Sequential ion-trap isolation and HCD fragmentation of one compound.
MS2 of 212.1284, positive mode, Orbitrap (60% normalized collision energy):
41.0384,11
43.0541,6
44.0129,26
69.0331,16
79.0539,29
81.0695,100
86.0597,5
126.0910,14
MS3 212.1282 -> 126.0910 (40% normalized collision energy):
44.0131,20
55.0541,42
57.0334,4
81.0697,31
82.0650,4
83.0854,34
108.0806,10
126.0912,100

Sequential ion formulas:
C11H18NO3+ -(C4H6O2)-> C7H12NO+
Q: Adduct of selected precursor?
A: [M+H]+
Q: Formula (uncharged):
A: C11H17NO3
Q: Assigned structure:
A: O=C(O)C1CCC(NC(=O)C2CC2)CC1
